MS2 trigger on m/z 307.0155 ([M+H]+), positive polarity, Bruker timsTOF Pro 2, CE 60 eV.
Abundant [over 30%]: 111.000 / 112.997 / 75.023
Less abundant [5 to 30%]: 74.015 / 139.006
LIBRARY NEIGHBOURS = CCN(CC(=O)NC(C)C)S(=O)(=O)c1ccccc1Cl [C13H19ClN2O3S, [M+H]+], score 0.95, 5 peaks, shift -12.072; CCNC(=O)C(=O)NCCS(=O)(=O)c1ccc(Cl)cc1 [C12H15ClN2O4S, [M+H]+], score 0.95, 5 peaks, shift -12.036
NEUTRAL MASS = 306.0077
CANDIDATE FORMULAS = C10H11ClN2O5S (+1.6 ppm), C11H3F5N2O3 (+6.0 ppm), C12H12Cl2O5 (+6.7 ppm); 81 CHNOPSFCl formulas within 10 ppm
FORMULA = C10H11ClN2O5S
GROUPS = carboxylic acid; amide; sulfonamide; benzene ring; aryl chloride
NAME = 2-[2-(2-chlorobenzenesulfonamido)acetamido]acetic acid
SMILES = O=C(O)CNC(=O)CNS(=O)(=O)c1ccccc1Cl
